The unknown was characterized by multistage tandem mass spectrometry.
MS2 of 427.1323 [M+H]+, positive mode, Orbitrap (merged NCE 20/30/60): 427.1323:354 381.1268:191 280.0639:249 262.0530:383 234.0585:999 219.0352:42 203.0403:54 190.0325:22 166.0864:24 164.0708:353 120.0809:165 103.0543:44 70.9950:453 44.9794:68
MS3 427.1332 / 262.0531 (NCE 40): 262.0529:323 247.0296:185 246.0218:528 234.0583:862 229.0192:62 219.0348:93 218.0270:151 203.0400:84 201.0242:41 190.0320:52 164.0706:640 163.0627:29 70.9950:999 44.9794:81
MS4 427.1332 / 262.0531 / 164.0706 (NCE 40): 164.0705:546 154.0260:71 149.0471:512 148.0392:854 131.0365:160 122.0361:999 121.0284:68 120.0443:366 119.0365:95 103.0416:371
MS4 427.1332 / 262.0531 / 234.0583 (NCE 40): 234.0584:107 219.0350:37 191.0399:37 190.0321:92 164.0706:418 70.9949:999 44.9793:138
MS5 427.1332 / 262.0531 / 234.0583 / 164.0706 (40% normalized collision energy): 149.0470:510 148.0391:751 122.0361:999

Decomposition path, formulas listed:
C22H23N2O5S+, minus C9H11NO2 gives C13H12NO3S+, minus C4H2OS gives C9H10NO2+
C22H23N2O5S+, minus C9H11NO2 gives C13H12NO3S+, minus CO gives C12H12NO2S+, minus C3H2S gives C9H10NO2+
1. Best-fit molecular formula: C22H22N2O5S
2. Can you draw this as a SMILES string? COc1cccc(-c2nc(CC(=O)NC(Cc3ccccc3)C(=O)O)cs2)c1OC
